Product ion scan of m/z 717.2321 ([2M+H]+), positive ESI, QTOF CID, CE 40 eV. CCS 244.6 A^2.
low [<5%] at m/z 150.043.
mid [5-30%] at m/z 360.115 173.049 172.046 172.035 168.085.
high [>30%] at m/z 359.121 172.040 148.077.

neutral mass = 358.1129
formula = C19H16F2N2O3
groups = amide; benzene ring; pyridine
smiles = O=C(NCCc1ccccc1OC(F)F)c1c[nH]c(=O)c2ccccc12
